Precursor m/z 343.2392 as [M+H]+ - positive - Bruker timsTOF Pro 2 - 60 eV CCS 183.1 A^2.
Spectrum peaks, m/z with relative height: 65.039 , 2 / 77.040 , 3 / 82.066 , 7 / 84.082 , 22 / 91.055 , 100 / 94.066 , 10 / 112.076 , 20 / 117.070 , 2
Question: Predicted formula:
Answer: C21H30N2O2
Question: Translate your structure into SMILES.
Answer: C=C(C)CN(Cc1ccccc1)C(=O)C1CCN(C(=O)C(C)C)CC1
